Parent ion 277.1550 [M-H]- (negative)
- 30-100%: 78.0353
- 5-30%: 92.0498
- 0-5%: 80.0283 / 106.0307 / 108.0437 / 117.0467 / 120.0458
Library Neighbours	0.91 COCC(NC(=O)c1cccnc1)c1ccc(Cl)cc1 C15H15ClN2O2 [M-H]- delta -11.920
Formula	C15H22N2O3
Fragments	92.0498 C6H6N-; 78.0353 C5H4N-
Smiles	CC(C)C(O)C(=O)NC1CCCOC1c1ccncc1
Instrument	Bruker timsTOF Pro 2
Collision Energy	60 eV
Ccs	166.2
